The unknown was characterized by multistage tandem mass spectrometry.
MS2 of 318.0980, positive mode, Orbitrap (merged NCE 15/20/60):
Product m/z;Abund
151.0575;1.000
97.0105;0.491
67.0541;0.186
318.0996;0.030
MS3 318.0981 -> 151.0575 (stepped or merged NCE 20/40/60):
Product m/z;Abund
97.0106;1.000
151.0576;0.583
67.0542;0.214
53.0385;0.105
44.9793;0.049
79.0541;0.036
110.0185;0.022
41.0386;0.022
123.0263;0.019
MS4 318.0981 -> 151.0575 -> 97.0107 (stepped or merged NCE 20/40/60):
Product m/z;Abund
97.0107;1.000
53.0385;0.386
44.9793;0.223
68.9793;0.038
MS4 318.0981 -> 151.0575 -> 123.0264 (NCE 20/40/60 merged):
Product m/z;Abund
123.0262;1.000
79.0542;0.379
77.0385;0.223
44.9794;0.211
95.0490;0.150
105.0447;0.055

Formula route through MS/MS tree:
C17H20NOS2+ -(C8H9NOS)-> C9H11S+ -(C4H6)-> C5H5S+
C17H20NOS2+ -(C8H9NOS)-> C9H11S+ -(C2H4)-> C7H7S+
ADDUCT: [M+H]+
FORMULA: C17H19NOS2
SMILES: CSc1ccccc1NC(=O)C1(c2cccs2)CCCC1
